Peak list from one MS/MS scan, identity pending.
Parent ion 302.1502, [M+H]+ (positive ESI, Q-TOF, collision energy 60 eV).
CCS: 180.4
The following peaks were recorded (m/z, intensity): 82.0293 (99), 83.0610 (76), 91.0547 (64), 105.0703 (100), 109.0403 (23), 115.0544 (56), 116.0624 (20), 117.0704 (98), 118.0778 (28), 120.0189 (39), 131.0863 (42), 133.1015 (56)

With [M+H]+ as the ion type, we get M = 302.1502 - 1.0073 = 301.1429.
Note: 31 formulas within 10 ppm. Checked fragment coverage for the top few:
C16H19N3O3 +0.9 ppm, 100%
C10H20N7O2P +4.4 ppm, 100%
C9H16FN9O2 +6.1 ppm, 100%
C12H15N9O +9.9 ppm, 100%
Fragment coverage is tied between C16H19N3O3 and C12H15N9O; the assignment is C16H19N3O3 (+0.9 ppm, RDBE 9).
With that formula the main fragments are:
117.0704 C9H9+, loss of C7H11N3O3
115.0544 C9H7+, loss of C7H13N3O3
105.0703 C8H9+, loss of C8H11N3O3
91.0547 C7H7+, loss of C9H13N3O3; benzyl/tropylium
83.0610 C4H7N2+, loss of C12H13NO3
Cleaved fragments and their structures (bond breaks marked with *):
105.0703 *c1cc(C)cc(C)c1
83.0610 *c1cnn(C)c1*
The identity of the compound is C(=O)(NC(C)c1cc(C)cc(C)c1)c1c(C(=O)O)cnn1C, formula C16H19N3O3.
Any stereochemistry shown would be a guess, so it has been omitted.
